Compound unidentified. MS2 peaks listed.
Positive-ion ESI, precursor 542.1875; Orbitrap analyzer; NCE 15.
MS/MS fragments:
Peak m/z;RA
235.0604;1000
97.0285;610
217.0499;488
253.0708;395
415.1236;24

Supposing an [M+NH4]+ ion, M works out to 542.1875 - 18.0338 = 524.1537 Da.
Formula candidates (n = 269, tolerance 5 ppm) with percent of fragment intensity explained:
C17H28N6O11S 0.0 ppm, 100%
C25H32O8S2 -0.4 ppm, 100%
C20H25ClN8O7 +0.4 ppm, 100%
C24H28O13 +1.3 ppm, 100%
Equal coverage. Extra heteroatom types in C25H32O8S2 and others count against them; C24H28O13 stands (+1.3 ppm, RDBE 11).
My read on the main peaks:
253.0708 C12H13O6+, loss of C12H19NO7
235.0604 C12H11O5+, loss of C12H21NO8
217.0499 C12H9O4+, loss of C12H23NO9
97.0285 C5H5O2+, loss of C19H27NO11
From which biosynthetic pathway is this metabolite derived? Terpenoids; Meroterpenoids
Identified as c1cc(OC2OC(CO)C(O)C(O)C2OC2OCC(O)(COC(=O)c3ccc(O)cc3)C2O)ccc1O (molecular formula C24H28O13).
